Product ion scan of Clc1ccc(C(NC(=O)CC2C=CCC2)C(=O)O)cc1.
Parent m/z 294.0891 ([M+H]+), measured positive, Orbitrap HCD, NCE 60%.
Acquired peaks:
**+++ over 30%** 67.054 [C5H7+]
**++ 5 to 30%** 79.054 [C6H7+] / 81.070 [C6H9+] / 95.049 [C6H7O+] / 113.015 [C6H6Cl+] / 140.026 [C7H7ClN+] / 141.010 [C7H6ClO+] / 169.005 [C8H6ClO2+]
**+ up to 5%** 65.038 [C5H5+]
